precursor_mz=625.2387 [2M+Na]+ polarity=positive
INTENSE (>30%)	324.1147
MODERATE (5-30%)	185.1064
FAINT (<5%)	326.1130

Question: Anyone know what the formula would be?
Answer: C16H19N3OS
Question: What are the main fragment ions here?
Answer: 324.1147 C16H19N3NaOS+
Question: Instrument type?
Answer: Bruker timsTOF Pro 2
Question: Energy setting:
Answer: 60 eV
Question: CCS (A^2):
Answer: 247.1
